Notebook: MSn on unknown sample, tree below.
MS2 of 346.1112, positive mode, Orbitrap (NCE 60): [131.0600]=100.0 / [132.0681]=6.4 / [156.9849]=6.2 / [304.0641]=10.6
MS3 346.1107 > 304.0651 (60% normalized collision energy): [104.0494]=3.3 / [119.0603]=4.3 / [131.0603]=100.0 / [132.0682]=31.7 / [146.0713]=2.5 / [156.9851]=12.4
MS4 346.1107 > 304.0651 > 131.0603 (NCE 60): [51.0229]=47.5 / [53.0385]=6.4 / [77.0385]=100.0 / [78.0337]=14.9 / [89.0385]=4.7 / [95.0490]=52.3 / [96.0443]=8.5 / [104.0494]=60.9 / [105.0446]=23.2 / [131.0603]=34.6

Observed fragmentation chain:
C18H18ClFN3O+ -(C3H6)-> C15H12ClFN3O+ -(C7H5ClFNO)-> C8H7N2+
Adduct	[M+H]+
Formula	C18H17ClFN3O
Smiles	CC(C)n1cnc2cc(CNC(=O)c3c(F)cccc3Cl)ccc21
Name	2-CHLORO-6-FLUORO-N-{[1-(PROPAN-2-YL)-1H-1,3-BENZODIAZOL-5-YL]METHYL}BENZAMIDE
